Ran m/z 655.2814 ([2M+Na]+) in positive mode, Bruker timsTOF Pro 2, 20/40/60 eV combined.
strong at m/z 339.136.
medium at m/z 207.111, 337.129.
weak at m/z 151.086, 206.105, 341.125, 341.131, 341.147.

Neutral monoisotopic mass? 316.1457
Write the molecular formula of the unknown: C14H24N2O4S
What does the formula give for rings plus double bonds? 4
What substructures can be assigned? amide, sulfone, piperazine
Putative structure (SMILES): O=S(=O)(C1CCCC1)C(C)C(=O)N1CCN(C(C)=O)CC1
